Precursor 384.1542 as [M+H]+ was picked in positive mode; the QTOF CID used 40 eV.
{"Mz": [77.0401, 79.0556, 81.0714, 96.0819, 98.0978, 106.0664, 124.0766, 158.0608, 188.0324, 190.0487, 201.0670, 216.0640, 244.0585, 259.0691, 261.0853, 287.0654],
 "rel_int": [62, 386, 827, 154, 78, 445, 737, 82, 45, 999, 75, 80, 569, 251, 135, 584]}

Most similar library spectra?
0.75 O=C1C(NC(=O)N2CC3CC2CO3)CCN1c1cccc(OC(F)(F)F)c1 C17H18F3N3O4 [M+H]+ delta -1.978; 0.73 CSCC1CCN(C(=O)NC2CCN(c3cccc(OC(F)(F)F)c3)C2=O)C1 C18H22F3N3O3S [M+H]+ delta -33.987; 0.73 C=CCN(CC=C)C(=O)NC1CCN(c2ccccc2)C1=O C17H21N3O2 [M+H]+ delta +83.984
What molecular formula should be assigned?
C18H20F3N3O3
Key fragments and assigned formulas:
287.0654 C12H10F3N2O3+; 261.0853 C11H12F3N2O2+; 259.0691 C11H10F3N2O2+; 244.0585 C11H9F3NO2+; 216.0640 C10H9F3NO+; 98.0978 C6H12N+; 96.0819 C6H10N+; 81.0714 C6H9+
Identify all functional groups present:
lactam, urea, benzene ring, piperidine, trifluoromethyl
Structure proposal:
O=C(NC1CCN(c2cccc(OC(F)(F)F)c2)C1=O)N1CCC2CC2C1
Proper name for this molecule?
N-{2-oxo-1-[3-(trifluoromethoxy)phenyl]pyrrolidin-3-yl}-3-azabicyclo[4.1.0]heptane-3-carboxamide
